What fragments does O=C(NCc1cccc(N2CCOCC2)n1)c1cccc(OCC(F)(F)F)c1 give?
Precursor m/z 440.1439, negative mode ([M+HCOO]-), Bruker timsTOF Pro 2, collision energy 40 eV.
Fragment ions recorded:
Product m/z	78.9991	92.0245	135.0266	149.0361	155.0325	175.0393	176.1102	354.1264	374.1315	375.1426	394.1365	395.1494
INTENSITY	3	2	10	3	9	6	2	4	100	3	6	3
assignment	-	-	-	-	-	-	-	C19H17FN3O3-	C19H18F2N3O3-	-	C19H19F3N3O3-	-
Collision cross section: 218.3
